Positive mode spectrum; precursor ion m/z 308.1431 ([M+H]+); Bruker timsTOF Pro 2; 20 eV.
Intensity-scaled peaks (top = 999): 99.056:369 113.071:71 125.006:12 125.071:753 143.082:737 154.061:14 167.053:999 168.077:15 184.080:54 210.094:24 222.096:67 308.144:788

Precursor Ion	C15H22N3O2S+
Formula	C15H21N3O2S
Smiles	CC(C)Cc1ccc(C(=O)N2CC(N3CCNC3=O)C2)s1
